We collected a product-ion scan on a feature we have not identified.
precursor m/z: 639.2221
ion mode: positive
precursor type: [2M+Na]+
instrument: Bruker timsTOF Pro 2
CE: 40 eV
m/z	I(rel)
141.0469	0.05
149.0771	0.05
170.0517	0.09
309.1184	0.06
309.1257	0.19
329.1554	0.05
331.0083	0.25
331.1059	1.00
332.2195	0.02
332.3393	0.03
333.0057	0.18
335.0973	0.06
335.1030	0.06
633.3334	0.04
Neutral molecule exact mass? 308.1161
Elemental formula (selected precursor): C36H32N4NaO6+
Note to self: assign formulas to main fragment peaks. 331.1059 C18H16N2NaO3+
Chemical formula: C18H16N2O3
Q: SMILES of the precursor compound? c1(-c2cnco2)ccc(NC(=O)c2ccccc2OCC)cc1
